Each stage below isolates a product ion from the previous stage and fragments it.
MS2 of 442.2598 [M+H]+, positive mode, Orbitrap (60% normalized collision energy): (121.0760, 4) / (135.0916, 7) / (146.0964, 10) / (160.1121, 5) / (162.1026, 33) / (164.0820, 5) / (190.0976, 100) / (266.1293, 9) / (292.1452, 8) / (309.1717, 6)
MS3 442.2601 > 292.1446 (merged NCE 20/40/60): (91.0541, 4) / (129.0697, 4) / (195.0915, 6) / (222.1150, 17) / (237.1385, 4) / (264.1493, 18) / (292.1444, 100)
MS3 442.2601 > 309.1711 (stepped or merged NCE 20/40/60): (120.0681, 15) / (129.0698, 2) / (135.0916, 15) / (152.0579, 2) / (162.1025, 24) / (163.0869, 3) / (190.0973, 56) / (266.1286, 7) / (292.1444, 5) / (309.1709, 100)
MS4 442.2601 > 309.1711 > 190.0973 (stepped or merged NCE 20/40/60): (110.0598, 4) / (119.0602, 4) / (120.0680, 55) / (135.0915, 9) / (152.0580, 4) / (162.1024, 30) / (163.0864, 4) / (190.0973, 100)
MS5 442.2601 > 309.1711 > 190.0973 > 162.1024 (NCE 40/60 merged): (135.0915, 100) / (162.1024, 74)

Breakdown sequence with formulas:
C27H32N5O+ -(C9H14N2)-> C18H18N3O+
C27H32N5O+ -(C9H11N)-> C18H21N4O+ -(C8H9N)-> C10H12N3O+ -(CO)-> C9H12N3+
FORMULA: C27H31N5O
NAME: 2-(3-PHENYLPIPERAZIN-1-YL)-N-[2-(1,2,3,4-TETRAHYDROISOQUINOLIN-2-YL)ETHYL]PYRIDINE-4-CARBOXAMIDE
SMILES: O=C(NCCN1CCc2ccccc2C1)c1ccnc(N2CCNC(c3ccccc3)C2)c1
